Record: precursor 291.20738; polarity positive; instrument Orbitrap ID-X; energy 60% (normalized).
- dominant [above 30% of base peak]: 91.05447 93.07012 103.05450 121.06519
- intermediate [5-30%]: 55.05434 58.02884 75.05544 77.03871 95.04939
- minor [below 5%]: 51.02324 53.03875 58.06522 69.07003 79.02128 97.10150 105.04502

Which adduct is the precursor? [M+H]+
Neutral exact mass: 290.1994
Precursor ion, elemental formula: C17H27N2O2+
Annotate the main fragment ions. 121.06519 C8H9O+, 103.05450 C8H7+, 93.07012 C7H9+, 91.05447 C7H7+, 75.05544 C2H7N2O+
Looking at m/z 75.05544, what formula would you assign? C2H7N2O+
Hallmark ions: 91.05447 = benzyl/tropylium; 77.03871 = phenyl
Top-ranked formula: C17H26N2O2
Can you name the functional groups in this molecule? phenol; urea; benzene ring
Structure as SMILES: CC(c1cccc(O)c1)N(C)C(=O)NC1CCCCCC1
